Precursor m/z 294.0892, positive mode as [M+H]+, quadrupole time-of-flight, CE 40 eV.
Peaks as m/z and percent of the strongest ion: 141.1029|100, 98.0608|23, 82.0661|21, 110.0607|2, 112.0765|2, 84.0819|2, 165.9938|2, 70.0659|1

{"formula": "C11H14F3N3OS", "smiles": "CNC(=O)C1CCN(Cc2ncc(C(F)(F)F)s2)C1"}
